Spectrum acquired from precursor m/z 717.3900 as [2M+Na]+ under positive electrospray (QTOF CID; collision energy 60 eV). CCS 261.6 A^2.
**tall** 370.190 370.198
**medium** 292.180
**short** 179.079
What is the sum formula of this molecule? C19H26FN3O2
Top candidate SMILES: O=C(NC1CCCN(c2cccc(F)c2)C1)N1CCC2(CCOC2)C1
